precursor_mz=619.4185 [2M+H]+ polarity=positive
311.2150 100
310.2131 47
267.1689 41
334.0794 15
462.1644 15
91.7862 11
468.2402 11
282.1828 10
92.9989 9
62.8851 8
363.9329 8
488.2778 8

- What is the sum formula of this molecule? C16H27N3O3
- Double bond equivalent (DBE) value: 5
- Putative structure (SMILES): C1(C(=O)N2CC(C)(C)OC3(CNC3)C2)(C2(O)CNC2)CCC1
- Instrument: Bruker timsTOF Pro 2
- Collision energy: 60 eV
- Collision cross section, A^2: 246.8
